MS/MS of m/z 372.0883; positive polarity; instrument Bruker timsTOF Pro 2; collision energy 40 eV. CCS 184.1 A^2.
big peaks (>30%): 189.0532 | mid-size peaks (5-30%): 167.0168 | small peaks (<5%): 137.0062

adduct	[M+H]+
neutral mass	371.0803
candidate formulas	C9H19Cl2N9OS (0.0 ppm), C16H19Cl2N3O3 (+1.8 ppm), C17H16F3NO3S (+2.0 ppm), C11H18F5NO5S (-4.2 ppm), C10H17F4NO9 (-7.9 ppm); 132 CHNOPSFCl formulas within 10 ppm
formula	C17H16F3NO3S
fragments	189.0532 C9H8F3O+
name	N-{[4-methoxy-2-(trifluoromethyl)phenyl]methyl}-4H,6H,7H-thieno[3,2-c]pyran-2-carboxamide
smiles	COc1ccc(CNC(=O)c2cc3c(s2)CCOC3)c(C(F)(F)F)c1
